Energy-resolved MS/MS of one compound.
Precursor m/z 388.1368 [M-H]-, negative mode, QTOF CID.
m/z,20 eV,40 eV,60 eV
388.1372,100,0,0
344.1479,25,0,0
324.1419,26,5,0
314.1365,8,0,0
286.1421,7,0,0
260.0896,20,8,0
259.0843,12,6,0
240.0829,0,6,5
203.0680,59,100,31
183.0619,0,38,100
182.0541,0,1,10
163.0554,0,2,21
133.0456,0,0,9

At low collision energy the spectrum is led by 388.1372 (C21H20F2NO4-); at high energy, 183.0619 (C13H8F-) takes over.
1. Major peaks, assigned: 344.1479 C20H20F2NO2-, 260.0896 C15H12F2NO-, 259.0843 C14H13NO4-, 203.0680 C13H9F2-, 183.0619 C13H8F-, 182.0541 C13H7F-, 163.0554 C13H7-
2. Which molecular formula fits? C21H21F2NO4
3. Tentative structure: Cc1cc(F)ccc1-c1ccc(C(=O)N(CC(=O)O)C2CCOCC2)cc1F
